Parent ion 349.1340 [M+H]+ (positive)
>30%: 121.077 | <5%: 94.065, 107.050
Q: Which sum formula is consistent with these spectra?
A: C16H20N4O3S
Q: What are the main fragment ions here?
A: 121.077 C7H9N2+; 94.065 C6H8N+
Q: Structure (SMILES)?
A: CS(=O)(=O)c1ccc(CNC(=O)NC2CCCc3cn[nH]c32)cc1
Q: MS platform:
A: Bruker timsTOF Pro 2
Q: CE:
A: 40 eV
Q: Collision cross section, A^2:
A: 172.3
